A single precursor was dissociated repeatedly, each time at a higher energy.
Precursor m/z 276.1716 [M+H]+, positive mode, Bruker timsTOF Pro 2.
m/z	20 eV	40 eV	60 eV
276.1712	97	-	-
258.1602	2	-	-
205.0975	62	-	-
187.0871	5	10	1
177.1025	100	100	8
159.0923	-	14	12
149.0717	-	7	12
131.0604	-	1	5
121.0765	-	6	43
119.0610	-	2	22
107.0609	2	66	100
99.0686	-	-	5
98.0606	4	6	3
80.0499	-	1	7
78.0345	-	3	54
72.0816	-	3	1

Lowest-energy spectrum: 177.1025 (C10H13N2O+) on top. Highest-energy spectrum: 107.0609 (C6H7N2+) on top.
1. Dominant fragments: 205.0975 C11H13N2O2+; 177.1025 C10H13N2O+; 159.0923 C10H11N2+; 149.0717 C8H9N2O+; 121.0765 C7H9N2+; 119.0610 C7H7N2+; 107.0609 C6H7N2+; 78.0345 C5H4N+
2. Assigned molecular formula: C15H21N3O2
3. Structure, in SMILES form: O=C(N1CCCC1)C1(O)CCCN(c2ccccn2)C1
4. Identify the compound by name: 1-(pyridin-2-yl)-3-(pyrrolidine-1-carbonyl)piperidin-3-ol
